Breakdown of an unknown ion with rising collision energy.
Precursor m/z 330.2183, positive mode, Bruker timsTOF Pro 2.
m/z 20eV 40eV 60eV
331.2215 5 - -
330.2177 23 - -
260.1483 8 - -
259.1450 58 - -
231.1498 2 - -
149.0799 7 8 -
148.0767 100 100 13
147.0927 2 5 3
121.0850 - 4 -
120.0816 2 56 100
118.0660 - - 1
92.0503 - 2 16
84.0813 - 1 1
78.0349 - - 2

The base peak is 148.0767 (C9H10NO+) when the collision energy is low and 120.0816 (C8H10N+) when it is high.
In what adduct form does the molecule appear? [M+H]+. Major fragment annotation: 259.1450 C15H19N2O2+, 148.0767 C9H10NO+, 120.0816 C8H10N+, 92.0503 C6H6N+. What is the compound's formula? C19H27N3O2. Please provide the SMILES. O=C(CCCc1ccccn1)NC1(C(=O)NCC2CC2)CCCC1.
